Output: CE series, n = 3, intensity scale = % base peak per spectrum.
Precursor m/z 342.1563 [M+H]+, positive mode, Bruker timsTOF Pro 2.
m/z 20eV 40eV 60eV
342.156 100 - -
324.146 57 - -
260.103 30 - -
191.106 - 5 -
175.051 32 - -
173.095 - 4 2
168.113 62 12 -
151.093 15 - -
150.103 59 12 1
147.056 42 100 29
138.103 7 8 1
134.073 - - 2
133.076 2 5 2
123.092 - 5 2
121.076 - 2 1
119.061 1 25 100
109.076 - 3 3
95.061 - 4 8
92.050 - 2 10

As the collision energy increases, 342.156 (C17H20N5O3+) gives way to 119.061 (C7H7N2+) as the dominant ion.
Fragments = 324.146 C17H18N5O2+; 260.103 C13H14N3O3+; 175.051 C9H7N2O2+; 168.113 C8H14N3O+; 150.103 C8H12N3+; 147.056 C8H7N2O+; 119.061 C7H7N2+; 92.050 C6H6N+
Formula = C17H19N5O3
Smiles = Cn1nccc1C1OCCC1NC(=O)Cn1c(=O)[nH]c2ccccc21
